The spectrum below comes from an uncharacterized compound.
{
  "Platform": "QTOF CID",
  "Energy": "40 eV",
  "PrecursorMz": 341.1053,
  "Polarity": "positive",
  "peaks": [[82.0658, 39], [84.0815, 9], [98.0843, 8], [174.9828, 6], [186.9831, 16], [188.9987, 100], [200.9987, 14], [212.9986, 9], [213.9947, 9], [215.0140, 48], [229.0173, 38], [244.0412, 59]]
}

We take [M+H]+, so the intact neutral weighs 341.1053 - 1.0073 = 340.0980 Da.
88 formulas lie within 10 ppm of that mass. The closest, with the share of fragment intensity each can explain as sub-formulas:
C11H21ClN4O4S +2.4 ppm, 100%
C14H18Cl2N6 +3.0 ppm, 100%
C15H15F3N4S +3.2 ppm, 100%
Rather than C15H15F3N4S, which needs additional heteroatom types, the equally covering C14H18Cl2N6 is selected (+3.0 ppm, RDBE 8).
Fragment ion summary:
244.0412 C10H12Cl2N3+, loss of C4H7N3
229.0173 C9H9Cl2N3+, loss of C5H10N3
215.0140 C9H9Cl2N2+, loss of C5H10N4
200.9987 C8H7Cl2N2+, loss of C6H12N4
188.9987 C7H7Cl2N2+, loss of C7H12N4
186.9831 C7H5Cl2N2+, loss of C7H14N4
82.0658 C5H8N+, loss of C9H11Cl2N5
Compound: Cn1cc(CCN2CCN(c3ncc(Cl)cc3Cl)CC2)nn1; Formula: C14H18Cl2N6
